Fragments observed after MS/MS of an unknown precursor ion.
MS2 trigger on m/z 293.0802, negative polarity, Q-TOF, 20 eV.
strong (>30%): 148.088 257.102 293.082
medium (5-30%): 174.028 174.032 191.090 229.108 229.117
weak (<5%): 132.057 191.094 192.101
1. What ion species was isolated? [M-H]-
2. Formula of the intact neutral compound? C13H15ClN4O2
3. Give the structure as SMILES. Cc1nc(C2CCCCN2C(=O)c2ccoc2Cl)n[nH]1
